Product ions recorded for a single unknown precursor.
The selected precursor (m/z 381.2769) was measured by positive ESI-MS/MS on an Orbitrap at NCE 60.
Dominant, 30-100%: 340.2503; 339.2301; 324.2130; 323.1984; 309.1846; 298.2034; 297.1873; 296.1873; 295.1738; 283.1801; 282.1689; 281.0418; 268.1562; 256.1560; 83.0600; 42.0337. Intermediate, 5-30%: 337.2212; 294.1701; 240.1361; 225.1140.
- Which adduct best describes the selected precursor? [M+H]+
- Precursor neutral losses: C3H6 (propene) to 339.2301
- Formula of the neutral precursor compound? C22H32N6
- Compound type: Organoheterocyclic compounds > Pyridines and derivatives > Pyrazolylpyridines
- What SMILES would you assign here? CN(C)c1cc(C)c(-c2c(C)nn3c(N(CCC)CCC)cc(C)nc23)cn1
